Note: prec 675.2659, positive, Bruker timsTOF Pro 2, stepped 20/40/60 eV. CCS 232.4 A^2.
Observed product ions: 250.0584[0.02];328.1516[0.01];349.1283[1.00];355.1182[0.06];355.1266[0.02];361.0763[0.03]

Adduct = [2M+Na]+
Formula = C17H18N4O3
Groups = amide; benzene ring
Smiles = CC(=O)NC(C)(C)c1noc(Cc2coc(-c3ccccc3)n2)n1
